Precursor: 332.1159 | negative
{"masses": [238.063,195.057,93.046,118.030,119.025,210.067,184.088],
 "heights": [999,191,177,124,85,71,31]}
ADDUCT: [M-H]-
NEUTRAL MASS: 333.1226
FORMULA: C18H15N5O2
GROUPS: amide; benzene ring; pyridine; pyrimidine
SMILES: Cc1nccc(C(=O)Nc2cccc(C(=O)Nc3ccccn3)c2)n1
NAME: 2-methyl-N-{3-[(pyridin-2-yl)carbamoyl]phenyl}pyrimidine-4-carboxamide
INSTRUMENT: Bruker timsTOF Pro 2
COLLISION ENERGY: 40 eV
CCS: 188.7
